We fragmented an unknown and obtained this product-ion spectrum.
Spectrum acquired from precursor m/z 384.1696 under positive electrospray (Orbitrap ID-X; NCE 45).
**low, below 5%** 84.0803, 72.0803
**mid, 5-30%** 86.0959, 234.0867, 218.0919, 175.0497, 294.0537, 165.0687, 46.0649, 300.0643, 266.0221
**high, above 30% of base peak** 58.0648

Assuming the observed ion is [M+H]+, M is 384.1696 - 1.0073 = 383.1623 Da.
The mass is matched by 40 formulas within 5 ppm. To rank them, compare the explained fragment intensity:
C16H25N5O4S -1.0 ppm, 97%
C15H23FN7O2P -3.0 ppm, 94%
C10H26N9O3PS +1.6 ppm, 91%
C14H27F2N5OS2 -0.5 ppm, 87%
Result: C16H25N5O4S (-1.0 ppm, RDBE 7). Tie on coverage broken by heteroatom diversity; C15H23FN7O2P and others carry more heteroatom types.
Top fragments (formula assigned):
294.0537 C12H12N3O4S+, loss of C4H14N2
266.0221 C10H8N3O4S+, loss of C6H18N2
165.0687 C5H13N2O2S+, loss of C11H13N3O2
86.0959 C5H12N+, loss of C11H14N4O4S
84.0803 C5H10N+, loss of C11H16N4O4S
58.0648 C3H8N+, loss of C13H18N4O4S; dimethyliminium
46.0649 C2H8N+, loss of C14H18N4O4S
Candidate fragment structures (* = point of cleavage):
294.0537 *CCCNS(=O)(=O)c1cc(-c2[nH]ncc2C(*)=O)oc1C
165.0687 *S(=O)(=O)NCCCN(C)C
86.0959 *CCCN(C)C
84.0803 *CCCN(C)C
The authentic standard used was 5-(4-{[3-(DIMETHYLAMINO)PROPYL]SULFAMOYL}-5-METHYLFURAN-2-YL)-N,N-DIMETHYL-1H-PYRAZOLE-4-CARBOXAMIDE, C16H25N5O4S, SMILES Cc1oc(-c2[nH]ncc2C(=O)N(C)C)cc1S(=O)(=O)NCCCN(C)C.
